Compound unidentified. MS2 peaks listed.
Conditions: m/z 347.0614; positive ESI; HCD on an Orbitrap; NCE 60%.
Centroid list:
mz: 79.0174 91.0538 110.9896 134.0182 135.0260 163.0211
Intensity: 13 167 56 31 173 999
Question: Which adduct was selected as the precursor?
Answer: [M+H]+
Question: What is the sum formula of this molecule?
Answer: C17H15ClN2O2S
Question: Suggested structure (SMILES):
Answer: O=C(NCc1ccc(Cl)cc1)NCc1ccc(-c2ccsc2)o1
